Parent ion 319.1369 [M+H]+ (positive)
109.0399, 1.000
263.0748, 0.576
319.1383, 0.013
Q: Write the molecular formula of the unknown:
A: C16H16F2N4O
Q: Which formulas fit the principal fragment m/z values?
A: 263.0748 C12H9F2N4O+
Q: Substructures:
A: benzene ring; pyrazole; aryl fluoride
Q: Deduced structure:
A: Cc1cc(-c2nc(-c3ccc(F)c(F)c3)no2)nn1C(C)(C)C
Q: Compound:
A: 5-(1-tert-butyl-5-methyl-1H-pyrazol-3-yl)-3-(3,4-difluorophenyl)-1,2,4-oxadiazole
Q: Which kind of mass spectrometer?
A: Bruker timsTOF Pro 2
Q: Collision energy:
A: 20 eV
Q: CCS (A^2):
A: 177.1
